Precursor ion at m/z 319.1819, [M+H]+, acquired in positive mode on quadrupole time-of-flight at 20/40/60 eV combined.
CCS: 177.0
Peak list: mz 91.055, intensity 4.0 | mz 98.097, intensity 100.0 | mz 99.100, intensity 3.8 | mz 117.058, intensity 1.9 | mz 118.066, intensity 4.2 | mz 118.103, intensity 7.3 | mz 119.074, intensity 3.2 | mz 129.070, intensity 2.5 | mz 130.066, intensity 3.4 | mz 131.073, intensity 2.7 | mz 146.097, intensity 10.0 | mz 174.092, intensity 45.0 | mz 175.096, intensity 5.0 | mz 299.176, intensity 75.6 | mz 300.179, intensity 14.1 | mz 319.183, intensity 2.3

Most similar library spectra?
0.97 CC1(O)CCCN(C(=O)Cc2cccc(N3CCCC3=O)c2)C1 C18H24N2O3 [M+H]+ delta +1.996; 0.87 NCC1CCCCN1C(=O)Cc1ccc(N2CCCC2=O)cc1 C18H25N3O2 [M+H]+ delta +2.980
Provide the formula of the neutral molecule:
C18H23FN2O2
Fragment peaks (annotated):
299.176 C18H23N2O2+, 146.097 C7H13FNO+, 118.103 C6H13FN+, 118.066 C8H8N+, 98.097 C6H12N+
Groups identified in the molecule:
amide; lactam; benzene ring; piperidine
Can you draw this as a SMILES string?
CC1(F)CCCN(C(=O)Cc2cccc(N3CCCC3=O)c2)C1
